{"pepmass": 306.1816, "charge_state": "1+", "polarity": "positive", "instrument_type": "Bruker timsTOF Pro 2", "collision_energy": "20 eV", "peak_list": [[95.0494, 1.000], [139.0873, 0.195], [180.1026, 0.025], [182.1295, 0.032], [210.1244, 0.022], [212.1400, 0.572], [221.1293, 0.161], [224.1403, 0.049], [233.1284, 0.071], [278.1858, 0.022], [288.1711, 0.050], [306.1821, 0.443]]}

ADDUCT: [M+H]+
FORMULA: C16H23N3O3
SMILES: COCCn1cc(C2OCCC2NCc2ccoc2C)cn1
NAME: (2R,3S)-2-[1-(2-methoxyethyl)-1H-pyrazol-4-yl]-N-[(2-methylfuran-3-yl)methyl]oxolan-3-amine
